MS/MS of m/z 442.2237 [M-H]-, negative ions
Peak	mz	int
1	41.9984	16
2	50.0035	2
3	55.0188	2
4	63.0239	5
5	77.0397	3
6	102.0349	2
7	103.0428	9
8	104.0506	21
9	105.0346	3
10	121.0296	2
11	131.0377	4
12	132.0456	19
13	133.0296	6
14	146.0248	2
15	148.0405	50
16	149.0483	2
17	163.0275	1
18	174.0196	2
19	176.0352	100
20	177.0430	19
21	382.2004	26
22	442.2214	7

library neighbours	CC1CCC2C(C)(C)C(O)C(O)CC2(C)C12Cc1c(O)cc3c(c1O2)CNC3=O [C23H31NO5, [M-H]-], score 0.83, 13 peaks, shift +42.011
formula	C25H33NO6
precursor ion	C25H32NO6-
fragments	177.0430 C9H7NO3-; 176.0352 C9H6NO3-; 148.0405 C8H6NO2-; 132.0456 C8H6NO-; 104.0506 C7H6N-
smiles	CC(=O)OC1C(O)CC2(C)C(CCC(C)C23Cc2c(O)cc4c(c2O3)CNC4=O)C1(C)C
name	Chartarlactam K
reported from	Stachybotrys chartarum
instrument	Orbitrap ID-X, MSn scans merged into one pseudo-MS2
collision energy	stepped or merged NCE 20/40/60
